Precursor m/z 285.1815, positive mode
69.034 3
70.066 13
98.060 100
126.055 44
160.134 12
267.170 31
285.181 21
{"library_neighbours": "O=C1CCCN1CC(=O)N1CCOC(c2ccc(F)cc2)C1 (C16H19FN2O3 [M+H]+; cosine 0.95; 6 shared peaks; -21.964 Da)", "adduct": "[M+H]+", "formula": "C14H24N2O4", "neutral_losses": "H2O (water) to 267.170", "rdbe": "4", "smiles": "COCC1CN(C(=O)CN2CCCC2=O)CC(C)(C)O1", "instrument": "Bruker timsTOF Pro 2", "collision_energy": "20/40/60 eV combined", "ccs": "168.7"}
